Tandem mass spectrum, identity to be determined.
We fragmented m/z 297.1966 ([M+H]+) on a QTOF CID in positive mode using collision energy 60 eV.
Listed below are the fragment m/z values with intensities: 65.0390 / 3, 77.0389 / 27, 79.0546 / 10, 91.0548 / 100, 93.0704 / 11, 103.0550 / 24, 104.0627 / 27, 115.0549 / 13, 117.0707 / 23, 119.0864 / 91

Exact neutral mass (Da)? 296.1889. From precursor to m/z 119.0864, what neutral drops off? C10H14N2O. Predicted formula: C19H24N2O. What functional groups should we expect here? amide, secondary amine, benzene ring. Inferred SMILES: CC(=O)Nc1ccc(CCNCc2c(C)cccc2C)cc1.
